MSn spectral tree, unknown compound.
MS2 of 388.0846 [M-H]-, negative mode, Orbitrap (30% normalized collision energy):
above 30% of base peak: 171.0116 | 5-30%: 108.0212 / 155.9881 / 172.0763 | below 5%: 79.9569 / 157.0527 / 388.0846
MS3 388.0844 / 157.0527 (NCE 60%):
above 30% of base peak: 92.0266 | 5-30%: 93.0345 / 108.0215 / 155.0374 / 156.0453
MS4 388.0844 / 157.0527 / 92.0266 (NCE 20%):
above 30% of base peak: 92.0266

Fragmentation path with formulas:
C19H18NO6S-, minus C9H11O5S gives C10H7NO-, minus C4H3N gives C6H4O-
1. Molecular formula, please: C19H19NO6S
2. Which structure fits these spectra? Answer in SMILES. c1cc(OC)ccc1S(=O)(=O)n1cc(CCC(=O)O)c2cc(OC)ccc21
3. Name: Indeglitazar
